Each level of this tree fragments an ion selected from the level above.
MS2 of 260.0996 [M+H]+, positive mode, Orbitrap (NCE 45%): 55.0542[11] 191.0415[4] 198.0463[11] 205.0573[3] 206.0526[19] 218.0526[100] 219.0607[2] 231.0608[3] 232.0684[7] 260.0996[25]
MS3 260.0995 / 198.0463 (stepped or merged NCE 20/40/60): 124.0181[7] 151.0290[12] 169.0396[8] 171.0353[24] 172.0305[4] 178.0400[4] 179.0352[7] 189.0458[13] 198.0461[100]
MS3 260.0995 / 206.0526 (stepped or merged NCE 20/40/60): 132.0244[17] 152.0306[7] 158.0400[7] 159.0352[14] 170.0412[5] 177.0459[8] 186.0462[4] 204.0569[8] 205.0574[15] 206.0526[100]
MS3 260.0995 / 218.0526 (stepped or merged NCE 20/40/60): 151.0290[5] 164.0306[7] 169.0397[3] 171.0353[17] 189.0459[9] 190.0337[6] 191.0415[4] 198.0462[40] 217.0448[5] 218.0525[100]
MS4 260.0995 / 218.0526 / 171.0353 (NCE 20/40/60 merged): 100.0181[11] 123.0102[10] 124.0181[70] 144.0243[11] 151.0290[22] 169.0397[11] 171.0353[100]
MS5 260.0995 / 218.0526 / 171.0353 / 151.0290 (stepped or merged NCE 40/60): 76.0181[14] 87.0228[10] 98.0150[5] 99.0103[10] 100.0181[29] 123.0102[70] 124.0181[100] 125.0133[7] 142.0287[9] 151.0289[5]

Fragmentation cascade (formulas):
C14H12F2N3+, minus C3H7F gives C11H5FN3+
C14H12F2N3+, minus C4H6 gives C10H6F2N3+
C14H12F2N3+, minus C3H6 gives C11H6F2N3+, minus CH2FN gives C10H4FN2+, minus FH gives C10H3N2+
Anyone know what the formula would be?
C14H11F2N3
Predicted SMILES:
c1(F)cc(F)c2ncc(C#N)c(N3CCCC3)c2c1
